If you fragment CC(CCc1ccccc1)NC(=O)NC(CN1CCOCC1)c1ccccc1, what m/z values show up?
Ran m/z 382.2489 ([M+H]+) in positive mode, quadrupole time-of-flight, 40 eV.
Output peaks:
+++, over 30%: 190.124 / 120.081
++, 5 to 30%: 295.180 / 91.054
+, up to 5%: 233.129 / 163.087 / 105.070 / 103.055
